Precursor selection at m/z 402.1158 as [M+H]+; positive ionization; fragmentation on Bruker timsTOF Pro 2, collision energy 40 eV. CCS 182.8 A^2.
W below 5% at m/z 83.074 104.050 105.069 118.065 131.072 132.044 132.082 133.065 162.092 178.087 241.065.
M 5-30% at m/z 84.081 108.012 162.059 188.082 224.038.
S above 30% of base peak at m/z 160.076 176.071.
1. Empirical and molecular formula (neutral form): C16H23N3O5S2
2. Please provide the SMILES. CS(=O)(=O)N1CCC(NS(=O)(=O)c2ccc(N3CCCC3=O)cc2)CC1
